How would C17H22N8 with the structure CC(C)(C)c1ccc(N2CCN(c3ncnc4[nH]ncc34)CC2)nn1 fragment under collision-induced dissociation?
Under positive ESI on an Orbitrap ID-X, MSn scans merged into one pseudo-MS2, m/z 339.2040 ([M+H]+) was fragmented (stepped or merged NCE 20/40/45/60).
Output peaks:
{44.0495, 3} = C2H6N+
{57.0698, 3} = C4H9+
{64.0181, 3} = C4H2N+
{119.0351, 4} = C5H3N4+
{134.0711, 2} = C7H8N3+
{148.0867, 7} = C8H10N3+
{162.0773, 33} = C7H8N5+
{162.1025, 5} = C9H12N3+
{163.1102, 11} = C9H13N3+
{174.1025, 7} = C10H12N3+
{178.1338, 34} = C10H16N3+
{188.0930, 19} = C9H10N5+
{188.1180, 6} = C11H14N3+
{189.1259, 8} = C11H15N3+
{204.1495, 28} = C12H18N3+
{339.2036, 100} = C17H23N8+
